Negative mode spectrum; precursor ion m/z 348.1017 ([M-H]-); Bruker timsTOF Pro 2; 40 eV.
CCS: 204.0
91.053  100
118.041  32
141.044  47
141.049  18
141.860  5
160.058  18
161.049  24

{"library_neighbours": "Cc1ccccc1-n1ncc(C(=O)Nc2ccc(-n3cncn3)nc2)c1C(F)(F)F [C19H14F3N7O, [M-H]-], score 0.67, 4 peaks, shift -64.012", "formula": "C17H12FN7O", "smiles": "c1ncnn1-c1ccc(NC(=O)c2cnn(-c3ccccc3F)c2)cn1"}
